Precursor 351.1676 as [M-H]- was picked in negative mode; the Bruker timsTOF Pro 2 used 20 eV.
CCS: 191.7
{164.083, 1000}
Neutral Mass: 352.1747
Formula: C16H24N4O5
Precursor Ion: C16H23N4O5-
Smiles: COCC(C)(CC(=O)OC)NC(=O)Nc1ccnc(C(=O)N(C)C)c1
Name: methyl 3-({[2-(dimethylcarbamoyl)pyridin-4-yl]carbamoyl}amino)-4-methoxy-3-methylbutanoate
